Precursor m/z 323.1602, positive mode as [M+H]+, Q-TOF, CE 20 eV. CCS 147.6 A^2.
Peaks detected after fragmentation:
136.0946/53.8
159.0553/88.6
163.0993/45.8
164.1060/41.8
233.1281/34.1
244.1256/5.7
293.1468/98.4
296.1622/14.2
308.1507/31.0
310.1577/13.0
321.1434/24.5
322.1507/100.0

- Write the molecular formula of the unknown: C17H18N6O
- Which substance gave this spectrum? N-methyl-6-{5-methylimidazo[1,2-a]pyridine-2-carbonyl}-5H,6H,7H,8H-pyrido[4,3-c]pyridazin-3-amine
- Enter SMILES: CNc1cc2c(nn1)CCN(C(=O)c1cn3c(C)cccc3n1)C2
